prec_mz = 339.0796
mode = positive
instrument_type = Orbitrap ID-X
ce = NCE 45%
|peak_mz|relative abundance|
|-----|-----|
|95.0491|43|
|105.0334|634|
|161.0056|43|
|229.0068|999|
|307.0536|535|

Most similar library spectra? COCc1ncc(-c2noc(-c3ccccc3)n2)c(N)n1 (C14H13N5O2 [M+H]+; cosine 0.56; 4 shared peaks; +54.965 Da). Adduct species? [M+H]+. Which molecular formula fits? C18H14N2O3S. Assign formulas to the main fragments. 307.0536 C17H11N2O2S+, 229.0068 C11H5N2O2S+, 105.0334 C7H5O+. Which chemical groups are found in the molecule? ketone; methoxy; carbamate; benzene ring; thiazole. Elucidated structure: COC(=O)Nc1nc(-c2ccccc2)c(C(=O)c2ccccc2)s1.
